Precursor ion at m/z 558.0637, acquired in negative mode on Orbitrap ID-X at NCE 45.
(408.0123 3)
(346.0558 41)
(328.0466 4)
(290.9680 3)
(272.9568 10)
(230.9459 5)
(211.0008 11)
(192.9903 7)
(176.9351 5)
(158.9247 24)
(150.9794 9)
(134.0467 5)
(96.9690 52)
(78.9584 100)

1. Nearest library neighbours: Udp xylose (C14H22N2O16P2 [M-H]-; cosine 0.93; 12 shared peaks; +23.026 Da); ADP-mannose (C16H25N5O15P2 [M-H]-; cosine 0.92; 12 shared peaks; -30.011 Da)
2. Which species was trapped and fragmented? [M-H]-
3. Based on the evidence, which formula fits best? C15H23N5O14P2
4. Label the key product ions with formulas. 346.0558 C10H13N5O7P-; 272.9568 C5H7O9P2-; 230.9459 C3H5O8P2-; 211.0008 C5H8O7P-; 192.9903 C5H6O6P-; 158.9247 HO6P2-; 96.9690 H2O4P-; 78.9584 O3P-
5. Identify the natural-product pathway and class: Carbohydrates > Nucleosides > Purine nucleos(t)ides
6. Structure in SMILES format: O=CC(O)C(O)C(O)COP(=O)(O)OP(=O)(O)OCC1OC(n2cnc3c(N)ncnc32)C(O)C1O
7. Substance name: Adenosine 5'-diphosphoribose
8. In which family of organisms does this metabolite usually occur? Fabaceae
